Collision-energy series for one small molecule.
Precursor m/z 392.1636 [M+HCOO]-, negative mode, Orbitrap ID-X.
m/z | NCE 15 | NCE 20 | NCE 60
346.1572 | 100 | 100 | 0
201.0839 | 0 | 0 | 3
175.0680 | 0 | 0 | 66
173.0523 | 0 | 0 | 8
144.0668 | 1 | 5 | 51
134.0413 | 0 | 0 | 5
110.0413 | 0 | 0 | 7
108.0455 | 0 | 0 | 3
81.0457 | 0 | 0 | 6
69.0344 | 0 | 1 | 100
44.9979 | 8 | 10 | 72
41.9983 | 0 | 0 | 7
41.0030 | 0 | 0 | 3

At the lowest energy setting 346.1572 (C18H21FN3O3-) is the base peak; at the highest, 69.0344 (C4H5O-) is.
formula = C18H22FN3O3
smiles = O=C(NC(C)c1cnn(-c2ccc(F)cc2)c1C)C1(O)CCOCC1
